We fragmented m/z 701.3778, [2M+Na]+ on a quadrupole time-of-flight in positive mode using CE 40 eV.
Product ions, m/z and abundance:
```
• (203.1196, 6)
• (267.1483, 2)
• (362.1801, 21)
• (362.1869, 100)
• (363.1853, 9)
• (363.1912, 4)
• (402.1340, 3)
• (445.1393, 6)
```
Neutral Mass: 339.1947
Formula: C20H25N3O2
Precursor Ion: C40H50N6NaO4+
Smiles: c1cc(CCC(=O)N2CCc3nc[nH]c(=O)c3C2)ccc1CC(C)C
